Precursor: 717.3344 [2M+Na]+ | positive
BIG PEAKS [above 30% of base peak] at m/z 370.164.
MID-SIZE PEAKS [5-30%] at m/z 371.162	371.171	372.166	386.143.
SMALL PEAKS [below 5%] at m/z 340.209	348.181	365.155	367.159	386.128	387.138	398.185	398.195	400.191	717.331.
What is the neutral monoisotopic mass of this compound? 347.1733. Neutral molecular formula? C19H25NO5. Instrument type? Bruker timsTOF Pro 2. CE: 20 eV. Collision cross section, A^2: 262.7.
